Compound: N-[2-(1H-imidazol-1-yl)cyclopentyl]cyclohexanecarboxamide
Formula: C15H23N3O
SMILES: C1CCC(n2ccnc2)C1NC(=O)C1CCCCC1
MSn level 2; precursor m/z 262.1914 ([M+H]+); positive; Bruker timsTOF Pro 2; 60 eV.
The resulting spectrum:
HIGH (above 30% of base peak) at m/z 69.0450 [C3H5N2+]; 84.0810 [C5H10N+].
MID (5-30%) at m/z 67.0546 [C5H7+]; 83.0855 [C6H11+].
LOW (below 5%) at m/z 65.0391 [C5H5+].
CCS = 164.3
